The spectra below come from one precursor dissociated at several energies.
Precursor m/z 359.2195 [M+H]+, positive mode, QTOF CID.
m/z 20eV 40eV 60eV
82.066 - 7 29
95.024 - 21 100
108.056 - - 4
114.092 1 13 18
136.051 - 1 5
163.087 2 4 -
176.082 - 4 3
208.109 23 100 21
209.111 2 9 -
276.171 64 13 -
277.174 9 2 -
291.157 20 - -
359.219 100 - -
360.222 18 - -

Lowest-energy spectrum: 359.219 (C18H27N6O2+) on top. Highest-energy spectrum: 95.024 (C4H3N2O+) on top.
- Predicted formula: C18H26N6O2
- Best-matching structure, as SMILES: COC1CC(Cn2ccc(N)n2)N(C(=O)c2ccnn2C2CCCC2)C1
